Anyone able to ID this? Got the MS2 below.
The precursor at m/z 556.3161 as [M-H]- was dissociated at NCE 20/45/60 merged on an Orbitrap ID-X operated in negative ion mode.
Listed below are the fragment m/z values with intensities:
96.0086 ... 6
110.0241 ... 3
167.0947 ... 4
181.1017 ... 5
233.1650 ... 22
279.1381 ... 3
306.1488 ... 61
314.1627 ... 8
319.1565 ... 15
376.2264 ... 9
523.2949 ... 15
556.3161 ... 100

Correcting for [M-H]-, the parent compound comes out at 556.3161 + 1.0073 = 557.3234 Da.
Even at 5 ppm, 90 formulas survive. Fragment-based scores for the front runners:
C27H40FN9O3 -0.8 ppm, 90%
C32H42F3N3O2 +0.8 ppm, 85%
C30H39N9O2 +1.3 ppm, 85%
C28H44N7O3P -1.7 ppm, 100%
C34H43N3O4 -3.6 ppm, 100%
Tie-break: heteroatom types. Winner C34H43N3O4 (-3.6 ppm, RDBE 15); runner-up C28H44N7O3P needs more element kinds.
Fragments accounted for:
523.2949 C34H39N2O3-, loss of H3NO
376.2264 C25H30NO2-, loss of C9H12N2O2
314.1627 C18H22N2O3-, loss of C16H20NO
306.1488 C20H20NO2-, loss of C14H22N2O2
233.1650 C14H21N2O-, loss of C20H21NO3
181.1017 C14H13-, loss of C20H29N3O4
96.0086 C4H2NO2-, loss of C30H40N2O2
Portions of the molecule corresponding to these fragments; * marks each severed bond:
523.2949 *C(=O)CC(CCCc1ccc(-c2ccccc2)c(C)c1)C(=O)NC(C(=O)NC(C)c1ccccc1)C(C)(C)C
314.1627 *C(=O)CC(*)C(=O)NC(C(=O)NC(C)c1ccccc1)C(C)(C)C
233.1650 *NC(C(=O)NC(C)c1ccccc1)C(C)(C)C
181.1017 *Cc1ccc(-c2ccccc2)c(C)c1
Chemical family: Amino acids, peptides, and analogues
ID: c1cccc(C(C)NC(=O)C(NC(=O)C(CCCc2ccc(-c3ccccc3)c(C)c2)CC(=O)NO)C(C)(C)C)c1  FORMULA: C34H43N3O4
